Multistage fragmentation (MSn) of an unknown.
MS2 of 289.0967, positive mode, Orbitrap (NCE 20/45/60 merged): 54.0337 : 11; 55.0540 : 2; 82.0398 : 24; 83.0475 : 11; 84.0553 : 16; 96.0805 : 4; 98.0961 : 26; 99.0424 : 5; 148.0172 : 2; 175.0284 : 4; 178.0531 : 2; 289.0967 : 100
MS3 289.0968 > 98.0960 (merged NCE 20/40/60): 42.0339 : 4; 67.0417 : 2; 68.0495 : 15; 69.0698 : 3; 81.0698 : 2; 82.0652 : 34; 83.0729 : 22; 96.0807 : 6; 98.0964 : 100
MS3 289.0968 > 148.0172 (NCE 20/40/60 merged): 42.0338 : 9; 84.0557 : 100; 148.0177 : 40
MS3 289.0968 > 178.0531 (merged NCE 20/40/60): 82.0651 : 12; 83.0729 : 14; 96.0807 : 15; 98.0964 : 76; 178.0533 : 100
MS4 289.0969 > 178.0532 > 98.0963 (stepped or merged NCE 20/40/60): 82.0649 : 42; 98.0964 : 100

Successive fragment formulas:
C10H17N4O4S+ -(C4H5N3O4S)-> C6H12N+
C10H17N4O4S+ -(C7H11NO2)-> C3H6N3O2S+
C10H17N4O4S+ -(C4H5N3O)-> C6H12NO3S+ -(O3S)-> C6H12N+
Adduct	[M+H]+
Formula	C10H16N4O4S
Smiles	Cn1nncc1S(=O)(=O)N1CCC(C)(C)C1C(=O)O
